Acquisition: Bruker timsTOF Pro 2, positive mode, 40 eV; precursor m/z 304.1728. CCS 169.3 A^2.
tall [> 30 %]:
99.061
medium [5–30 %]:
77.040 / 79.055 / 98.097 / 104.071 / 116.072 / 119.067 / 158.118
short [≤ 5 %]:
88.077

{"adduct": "[M+H]+", "neutral_mass": "303.1646", "formula": "C15H23F2NO3", "smiles": "COC(=O)C(C)N(C(=O)C1CCC(F)(F)CC1)C1CCC1"}
